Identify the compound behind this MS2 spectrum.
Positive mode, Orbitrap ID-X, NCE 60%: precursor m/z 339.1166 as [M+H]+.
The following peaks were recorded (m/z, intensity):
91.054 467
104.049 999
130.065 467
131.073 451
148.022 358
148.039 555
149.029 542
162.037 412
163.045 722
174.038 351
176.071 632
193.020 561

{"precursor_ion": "C19H19N2O2S+", "fragments": "176.071 C10H10NO2+, 148.039 C8H6NO2+, 130.065 C9H8N+, 104.049 C7H6N+, 91.054 C7H7+", "formula": "C19H18N2O2S", "class": "Amines", "name": "Neuropathiazol", "smiles": "CCOC(=O)c1ccc(N(C)c2csc(-c3ccccc3)n2)cc1"}
